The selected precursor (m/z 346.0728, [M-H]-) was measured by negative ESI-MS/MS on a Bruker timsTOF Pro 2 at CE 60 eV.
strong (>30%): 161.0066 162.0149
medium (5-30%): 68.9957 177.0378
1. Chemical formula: C15H16F3NO3S
2. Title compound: 5-methoxy-3-methyl-N-(4,4,4-trifluoro-3-hydroxybutyl)-1-benzothiophene-2-carboxamide
3. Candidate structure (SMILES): COc1ccc2sc(C(=O)NCCC(O)C(F)(F)F)c(C)c2c1
